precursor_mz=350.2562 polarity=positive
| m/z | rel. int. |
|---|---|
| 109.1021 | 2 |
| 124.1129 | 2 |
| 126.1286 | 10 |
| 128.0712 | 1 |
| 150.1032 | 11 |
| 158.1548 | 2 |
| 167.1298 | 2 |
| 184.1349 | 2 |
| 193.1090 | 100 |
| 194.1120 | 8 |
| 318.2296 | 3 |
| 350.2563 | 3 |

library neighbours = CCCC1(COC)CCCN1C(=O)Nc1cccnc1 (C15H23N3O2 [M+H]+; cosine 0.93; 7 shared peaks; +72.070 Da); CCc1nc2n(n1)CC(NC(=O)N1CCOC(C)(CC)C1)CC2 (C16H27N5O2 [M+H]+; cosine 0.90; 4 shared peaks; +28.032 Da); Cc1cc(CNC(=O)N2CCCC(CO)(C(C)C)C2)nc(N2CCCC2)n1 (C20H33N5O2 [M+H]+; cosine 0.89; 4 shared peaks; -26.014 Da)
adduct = [M+H]+
formula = C18H31N5O2
fragments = 193.1090 C9H13N4O+, 150.1032 C8H12N3+, 126.1286 C8H16N+
name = N-{2-ethyl-5H,6H,7H,8H-[1,2,4]triazolo[1,5-a]pyridin-6-yl}-2-(methoxymethyl)-2-propylpyrrolidine-1-carboxamide
smiles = CCCC1(COC)CCCN1C(=O)NC1CCc2nc(CC)nn2C1
instrument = Bruker timsTOF Pro 2
collision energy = 40 eV
ccs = 187.1
